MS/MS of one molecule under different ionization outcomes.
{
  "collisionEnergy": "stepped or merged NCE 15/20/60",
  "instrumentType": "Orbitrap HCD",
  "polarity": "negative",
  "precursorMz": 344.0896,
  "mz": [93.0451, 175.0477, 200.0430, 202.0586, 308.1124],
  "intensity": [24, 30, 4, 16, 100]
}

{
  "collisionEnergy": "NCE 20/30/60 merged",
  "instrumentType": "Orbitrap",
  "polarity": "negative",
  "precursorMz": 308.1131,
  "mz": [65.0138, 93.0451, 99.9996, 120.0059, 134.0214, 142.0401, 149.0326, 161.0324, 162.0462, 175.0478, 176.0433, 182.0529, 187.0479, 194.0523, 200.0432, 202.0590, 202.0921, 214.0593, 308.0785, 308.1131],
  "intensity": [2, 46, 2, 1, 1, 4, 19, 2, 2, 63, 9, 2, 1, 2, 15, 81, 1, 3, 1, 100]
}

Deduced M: 309.1202 from 344.0896 as [M+Cl]-; 309.1204 from 308.1131 as [M-H]-.
Identify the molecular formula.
C14H14F3N5
Note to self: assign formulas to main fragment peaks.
from the [M-H]- precursor, 202.0590 C8H7F3N3-; 200.0432 C8H5F3N3-; 175.0478 C7H6F3N2-; 149.0326 C5H4F3N2-; 93.0451 C5H5N2-
Identify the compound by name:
2-methyl-N-[1-(pyridin-2-yl)azetidin-3-yl]-6-(trifluoromethyl)pyrimidin-4-amine
Enter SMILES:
Cc1nc(NC2CN(c3ccccn3)C2)cc(C(F)(F)F)n1
